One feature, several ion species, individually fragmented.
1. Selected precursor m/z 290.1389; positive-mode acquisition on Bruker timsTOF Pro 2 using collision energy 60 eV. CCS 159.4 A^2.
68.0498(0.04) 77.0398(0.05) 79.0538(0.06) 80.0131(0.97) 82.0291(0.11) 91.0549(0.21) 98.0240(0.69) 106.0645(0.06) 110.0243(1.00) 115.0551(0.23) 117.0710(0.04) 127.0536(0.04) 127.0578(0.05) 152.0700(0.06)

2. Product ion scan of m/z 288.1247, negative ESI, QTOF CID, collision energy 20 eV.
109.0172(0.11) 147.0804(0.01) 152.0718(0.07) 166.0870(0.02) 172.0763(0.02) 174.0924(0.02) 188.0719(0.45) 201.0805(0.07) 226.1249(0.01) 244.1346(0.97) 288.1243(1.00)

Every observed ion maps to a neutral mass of 289.1316 from 290.1389 as [M+H]+, 289.1320 from 288.1247 as [M-H]-.
Identify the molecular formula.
C16H19NO4
Top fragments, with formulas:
from the [M-H]- precursor, 244.1346 C15H18NO2-, 201.0805 C12H11NO2-, 188.0719 C11H10NO2-, 152.0718 C8H10NO2-, 109.0172 C5H3NO2-
Annotation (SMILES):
C12C=CC(C3CC13)C1C(=O)N(C(C(=O)O)C(C)C)C(=O)C21
